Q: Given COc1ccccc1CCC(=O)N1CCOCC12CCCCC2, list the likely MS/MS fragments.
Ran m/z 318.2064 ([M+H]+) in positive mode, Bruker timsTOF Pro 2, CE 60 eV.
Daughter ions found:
77.0397 4
79.0553 3
91.0550 100
93.0708 8
95.0866 5
103.0549 3
105.0706 6
121.0655 27
135.0812 4
